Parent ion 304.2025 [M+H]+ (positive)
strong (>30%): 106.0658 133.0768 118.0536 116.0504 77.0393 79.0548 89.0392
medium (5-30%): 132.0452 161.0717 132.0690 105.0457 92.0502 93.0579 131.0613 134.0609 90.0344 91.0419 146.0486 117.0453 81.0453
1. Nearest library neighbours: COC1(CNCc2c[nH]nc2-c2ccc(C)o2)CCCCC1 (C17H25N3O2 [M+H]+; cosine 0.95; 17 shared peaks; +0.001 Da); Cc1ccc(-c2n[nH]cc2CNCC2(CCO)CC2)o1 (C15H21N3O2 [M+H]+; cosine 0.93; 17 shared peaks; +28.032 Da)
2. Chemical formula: C17H25N3O2
3. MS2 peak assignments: 133.0768 C8H9N2+, 118.0536 C7H6N2+, 79.0548 C6H7+
4. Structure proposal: c1(-c2ccc(C)o2)n[nH]cc1CNCC(O)C1CCCCC1
5. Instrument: Bruker timsTOF Pro 2
6. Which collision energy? 60 eV
7. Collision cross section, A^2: 176.3
